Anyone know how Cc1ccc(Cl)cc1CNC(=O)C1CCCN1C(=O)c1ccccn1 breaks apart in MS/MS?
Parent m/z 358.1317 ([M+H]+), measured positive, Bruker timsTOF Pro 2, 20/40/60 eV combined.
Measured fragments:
# m/z  intensity  Annotation
78.0344  39  C5H4N+
106.0293  26  C6H4NO+
139.0316  3  C8H8Cl+
175.0876  100
203.0822  22  C11H11N2O2+
Ion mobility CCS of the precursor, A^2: 253.3
